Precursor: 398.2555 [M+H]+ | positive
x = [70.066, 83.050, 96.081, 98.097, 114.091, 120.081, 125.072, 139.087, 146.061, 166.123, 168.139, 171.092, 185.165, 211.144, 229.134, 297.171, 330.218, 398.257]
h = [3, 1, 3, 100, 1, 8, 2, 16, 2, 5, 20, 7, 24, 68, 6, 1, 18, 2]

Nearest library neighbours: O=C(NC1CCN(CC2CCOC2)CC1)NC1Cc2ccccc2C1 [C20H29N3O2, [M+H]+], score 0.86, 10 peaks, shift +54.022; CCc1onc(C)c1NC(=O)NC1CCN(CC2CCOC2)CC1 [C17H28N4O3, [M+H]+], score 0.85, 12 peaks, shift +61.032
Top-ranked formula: C22H31N5O2
Assign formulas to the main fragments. 211.144 C11H19N2O2+, 185.165 C10H21N2O+, 98.097 C6H12N+
Which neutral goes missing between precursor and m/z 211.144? C11H13N3
Q: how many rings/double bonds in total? 10
Substructure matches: tertiary amine, urea, benzene ring, piperidine, pyrazole
In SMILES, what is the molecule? O=C(NCc1ccc(Cn2cccn2)cc1)NC1CCN(CC2CCOC2)CC1
Which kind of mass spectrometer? Bruker timsTOF Pro 2
Which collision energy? 40 eV
CCS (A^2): 190.0
